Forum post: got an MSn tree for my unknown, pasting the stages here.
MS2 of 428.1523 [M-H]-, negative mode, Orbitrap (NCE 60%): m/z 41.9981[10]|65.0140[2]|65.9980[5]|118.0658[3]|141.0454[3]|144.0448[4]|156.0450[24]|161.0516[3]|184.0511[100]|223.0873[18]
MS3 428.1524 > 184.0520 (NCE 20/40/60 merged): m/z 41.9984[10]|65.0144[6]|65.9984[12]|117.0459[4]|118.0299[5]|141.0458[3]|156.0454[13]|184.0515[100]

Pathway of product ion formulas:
C24H19FN5O2- -(C14H13FN2O)-> C10H6N3O-
{"formula": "C24H20FN5O2", "smiles": "CC(NC(=O)c1cn[nH]c1-c1ccccc1F)c1ccc(NC(=O)c2ccncc2)cc1"}
